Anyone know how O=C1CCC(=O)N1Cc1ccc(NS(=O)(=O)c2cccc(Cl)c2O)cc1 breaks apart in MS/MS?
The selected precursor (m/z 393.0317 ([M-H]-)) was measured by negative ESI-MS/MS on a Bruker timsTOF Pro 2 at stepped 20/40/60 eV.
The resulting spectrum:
           m/z  Rel. Int. [%]     Annotation
        98.025             76       C4H4NO2-
       125.988              3
       141.983              8
       189.950              2
       294.001             40   C13H9ClNO3S-
       393.032            100 C17H14ClN2O5S-
CCS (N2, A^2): 188.2
